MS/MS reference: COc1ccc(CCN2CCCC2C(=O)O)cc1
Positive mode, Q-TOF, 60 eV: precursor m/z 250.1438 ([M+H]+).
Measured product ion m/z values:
strong (>30%): 77.039 [C6H5+] 79.055 [C6H7+] 91.055 [C7H7+] 103.055 [C8H7+]
medium (5-30%): 105.070 [C8H9+] 119.050 [C8H7O+] 120.057 [C8H8O+]
weak (<5%): 92.026 [C6H4O+] 94.041 [C6H6O+] 102.047 [C8H6+] 108.058 [C7H8O+] 135.081 [C9H11O+]
Collision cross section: 156.4
